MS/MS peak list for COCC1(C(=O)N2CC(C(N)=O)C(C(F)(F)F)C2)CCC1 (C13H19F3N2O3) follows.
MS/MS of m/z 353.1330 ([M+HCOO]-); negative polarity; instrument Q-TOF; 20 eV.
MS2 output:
m/z | intensité
112.0198 | 5
122.0267 | 3
142.0863 | 26
142.0915 | 6
247.1096 | 53
267.1151 | 66
287.1217 | 100
288.1309 | 4
307.1270 | 4
